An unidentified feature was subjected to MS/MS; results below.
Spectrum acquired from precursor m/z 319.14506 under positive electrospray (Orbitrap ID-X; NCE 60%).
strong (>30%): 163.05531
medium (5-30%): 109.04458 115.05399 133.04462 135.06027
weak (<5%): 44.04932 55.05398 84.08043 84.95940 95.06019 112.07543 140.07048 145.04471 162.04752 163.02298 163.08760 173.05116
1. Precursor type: [M+H]+
2. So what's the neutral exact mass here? 318.1380
3. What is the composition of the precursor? C17H20FN2O3+
4. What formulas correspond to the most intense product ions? 163.05531 C10H8FO+; 135.06027 C9H8F+; 133.04462 C9H6F+; 115.05399 C9H7+; 109.04458 C7H6F+
5. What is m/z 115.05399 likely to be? C9H7+
6. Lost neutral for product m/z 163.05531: C7H12N2O2
7. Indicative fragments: 109.04458 = fluorobenzyl
8. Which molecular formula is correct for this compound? C17H19FN2O3
9. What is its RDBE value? 9
10. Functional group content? amide, lactam, benzene ring, furan, aryl fluoride
11. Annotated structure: Cc1c(CNC(=O)C2CCN(C)C(=O)C2)oc2ccc(F)cc12
